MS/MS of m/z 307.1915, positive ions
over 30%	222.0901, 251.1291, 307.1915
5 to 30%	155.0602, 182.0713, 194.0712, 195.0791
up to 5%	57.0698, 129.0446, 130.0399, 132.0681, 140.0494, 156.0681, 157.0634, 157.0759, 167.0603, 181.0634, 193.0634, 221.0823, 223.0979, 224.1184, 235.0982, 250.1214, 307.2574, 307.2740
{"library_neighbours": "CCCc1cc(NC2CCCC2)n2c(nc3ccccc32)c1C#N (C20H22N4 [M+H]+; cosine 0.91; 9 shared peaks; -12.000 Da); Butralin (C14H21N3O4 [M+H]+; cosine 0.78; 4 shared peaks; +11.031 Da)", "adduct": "[M+H]+", "candidate_formulas": "C15H27FO5 (-0.1 ppm), C11H23F5N4 (-0.2 ppm), C9H20F2N10 (+0.6 ppm), C19H22N4 (-0.7 ppm), C16H23FN4O (-4.5 ppm); 9 CHNOPSFCl formulas within 5 ppm", "formula": "C19H22N4", "fragments": "251.1291 C15H15N4+; 222.0901 C13H10N4+; 194.0712 C12H8N3+", "smiles": "CCCc1cc(NC(C)CC)n2c(nc3ccccc32)c1C#N", "instrument": "Orbitrap ID-X, MSn scans merged into one pseudo-MS2", "collision_energy": "NCE 20/40/45/60 merged"}
